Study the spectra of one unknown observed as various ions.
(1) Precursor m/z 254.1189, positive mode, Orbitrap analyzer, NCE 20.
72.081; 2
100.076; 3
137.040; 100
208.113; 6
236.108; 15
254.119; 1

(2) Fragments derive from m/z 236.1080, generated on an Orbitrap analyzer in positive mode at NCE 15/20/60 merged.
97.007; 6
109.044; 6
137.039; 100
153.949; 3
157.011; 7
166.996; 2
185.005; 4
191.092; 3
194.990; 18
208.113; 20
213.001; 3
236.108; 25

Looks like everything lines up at 253.1116 from 254.1189 as [M+H]+; 253.1113 from 236.1080 as [M+H-H2O]+ neutral.
1. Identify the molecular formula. C13H16FNO3
2. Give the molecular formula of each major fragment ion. from the [M+H]+ precursor, 236.108 C13H15FNO2+; 208.113 C12H15FNO+; 137.040 C8H6FO+
3. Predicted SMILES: c1c(F)ccc(C(=O)NCC(C)(C)C(=O)O)c1C
